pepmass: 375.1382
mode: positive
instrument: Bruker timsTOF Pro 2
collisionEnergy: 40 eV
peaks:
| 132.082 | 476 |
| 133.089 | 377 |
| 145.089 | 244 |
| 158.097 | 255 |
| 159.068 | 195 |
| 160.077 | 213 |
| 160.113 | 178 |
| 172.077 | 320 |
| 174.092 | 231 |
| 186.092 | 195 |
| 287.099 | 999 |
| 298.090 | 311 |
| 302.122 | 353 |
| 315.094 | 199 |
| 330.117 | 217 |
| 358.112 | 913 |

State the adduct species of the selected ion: [M+H]+. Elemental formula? C19H22N2O4S. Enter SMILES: CS(=O)(=O)c1cccc(OCCN2CCCc3c(C(N)=O)cccc32)c1.
